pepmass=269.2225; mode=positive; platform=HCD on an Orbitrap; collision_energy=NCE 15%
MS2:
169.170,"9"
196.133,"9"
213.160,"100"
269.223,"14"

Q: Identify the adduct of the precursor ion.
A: [M+H]+
Q: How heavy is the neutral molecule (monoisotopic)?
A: 268.2151
Q: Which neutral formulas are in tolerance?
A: C15H28N2O2 (+0.5 ppm)
Q: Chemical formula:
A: C15H28N2O2
Q: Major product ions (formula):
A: 213.160 C11H21N2O2+; 196.133 C11H18NO2+; 169.170 C10H21N2+
Q: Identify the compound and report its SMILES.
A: CC(C)(C)OC(=O)N1CCCC2(CCCC(N)C2)C1
Q: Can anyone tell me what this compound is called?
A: tert-Butyl 8-amino-2-azaspiro[5.5]undecane-2-carboxylate
